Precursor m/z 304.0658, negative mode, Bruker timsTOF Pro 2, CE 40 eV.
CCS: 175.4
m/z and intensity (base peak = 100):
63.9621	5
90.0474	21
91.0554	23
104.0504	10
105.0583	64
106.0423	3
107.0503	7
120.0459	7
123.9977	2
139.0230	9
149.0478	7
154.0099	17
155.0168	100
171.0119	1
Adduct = [M-H]-
Formula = C15H15NO4S
Smiles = Cc1ccc(S(=O)(=O)N(C)c2ccc(C(=O)O)cc2)cc1
Name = 4-(N-methyl-4-methylbenzenesulfonamido)benzoic acid
